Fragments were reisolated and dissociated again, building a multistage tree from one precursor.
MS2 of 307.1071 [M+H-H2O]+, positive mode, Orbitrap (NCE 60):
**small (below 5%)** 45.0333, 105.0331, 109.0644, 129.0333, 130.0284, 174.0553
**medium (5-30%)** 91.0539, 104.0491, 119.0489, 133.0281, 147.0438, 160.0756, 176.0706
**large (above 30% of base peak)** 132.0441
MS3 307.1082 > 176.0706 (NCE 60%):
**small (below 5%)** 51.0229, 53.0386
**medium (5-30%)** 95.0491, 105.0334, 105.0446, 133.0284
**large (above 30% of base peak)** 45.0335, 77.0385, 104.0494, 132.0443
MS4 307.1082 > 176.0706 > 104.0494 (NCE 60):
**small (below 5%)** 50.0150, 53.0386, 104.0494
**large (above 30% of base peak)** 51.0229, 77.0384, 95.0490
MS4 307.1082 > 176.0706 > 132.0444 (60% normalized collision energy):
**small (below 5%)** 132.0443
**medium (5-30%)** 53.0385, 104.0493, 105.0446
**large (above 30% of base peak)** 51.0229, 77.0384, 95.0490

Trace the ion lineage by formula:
C18H15N2O3+ -(C8H5NO)-> C10H10NO2+ -(C3H4O2)-> C7H6N+
C18H15N2O3+ -(C8H5NO)-> C10H10NO2+ -(C2H4O)-> C8H6NO+
{"formula": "C18H16N2O4", "smiles": "O=C1c2ccccc2C(O)N1CCN1C(=O)c2ccccc2C1O"}
